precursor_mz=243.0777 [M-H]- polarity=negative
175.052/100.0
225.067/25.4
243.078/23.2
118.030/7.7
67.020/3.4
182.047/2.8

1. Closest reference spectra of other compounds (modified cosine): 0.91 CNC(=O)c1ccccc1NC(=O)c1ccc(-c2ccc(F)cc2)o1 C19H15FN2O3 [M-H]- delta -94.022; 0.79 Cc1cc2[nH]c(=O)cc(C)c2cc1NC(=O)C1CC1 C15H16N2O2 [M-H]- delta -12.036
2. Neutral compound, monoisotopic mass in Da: 244.0848
3. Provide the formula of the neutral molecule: C13H12N2O3
4. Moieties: amide; benzene ring; furan
5. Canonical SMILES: CNC(=O)c1ccccc1NC(=O)c1ccco1
6. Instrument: Bruker timsTOF Pro 2
7. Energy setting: stepped 20/40/60 eV
8. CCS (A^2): 152.5
